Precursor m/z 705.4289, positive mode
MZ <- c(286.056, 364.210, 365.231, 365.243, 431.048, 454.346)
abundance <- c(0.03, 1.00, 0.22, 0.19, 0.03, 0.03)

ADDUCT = [2M+Na]+
FORMULA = C19H27N5O
PRECURSOR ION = C38H54N10NaO2+
FRAGMENTS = 364.210 C19H27N5NaO+
INSTRUMENT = Bruker timsTOF Pro 2
COLLISION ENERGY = 20/40/60 eV combined
CCS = 278.5
